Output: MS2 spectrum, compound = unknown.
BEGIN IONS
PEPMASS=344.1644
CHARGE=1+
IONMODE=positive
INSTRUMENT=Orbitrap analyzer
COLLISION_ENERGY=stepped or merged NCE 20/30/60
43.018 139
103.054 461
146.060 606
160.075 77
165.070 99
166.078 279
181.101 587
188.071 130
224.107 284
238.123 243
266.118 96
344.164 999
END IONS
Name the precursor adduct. [M+H]+
Write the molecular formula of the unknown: C23H21NO2
Which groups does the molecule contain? amide, ketone, benzene ring
Structure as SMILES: CC(=O)c1cccc(NC(=O)C(C)(c2ccccc2)c2ccccc2)c1
Name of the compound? N-(3-acetylphenyl)-2,2-diphenylpropanamide
